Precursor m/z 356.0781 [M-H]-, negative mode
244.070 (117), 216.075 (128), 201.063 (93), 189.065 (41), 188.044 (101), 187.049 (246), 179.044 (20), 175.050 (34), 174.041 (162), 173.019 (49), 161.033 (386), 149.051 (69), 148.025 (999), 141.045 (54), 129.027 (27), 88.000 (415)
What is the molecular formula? C16H15ClF3N3O
Exercise: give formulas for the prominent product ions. 187.049 C8H6F3N2-, 161.033 C6H4F3N2-, 148.025 C5H3F3N2-
Annotated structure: O=C(c1ccccc1Cl)N1CCCC(c2ncc(C(F)(F)F)[nH]2)C1
Any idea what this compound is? 1-(2-chlorobenzoyl)-3-[5-(trifluoromethyl)-1H-imidazol-2-yl]piperidine
Which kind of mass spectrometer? Bruker timsTOF Pro 2
Which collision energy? 60 eV
CCS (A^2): 173.6
